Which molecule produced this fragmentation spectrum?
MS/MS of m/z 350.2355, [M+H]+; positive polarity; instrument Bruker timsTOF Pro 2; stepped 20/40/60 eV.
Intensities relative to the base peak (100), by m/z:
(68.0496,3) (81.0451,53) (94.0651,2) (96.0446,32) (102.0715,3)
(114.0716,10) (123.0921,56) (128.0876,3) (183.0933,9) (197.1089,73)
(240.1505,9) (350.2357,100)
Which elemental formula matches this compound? C18H28FN5O. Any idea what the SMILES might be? Cc1cc(CN2CC(F)CC2CN(C)Cc2nccn2C(C)C)on1.
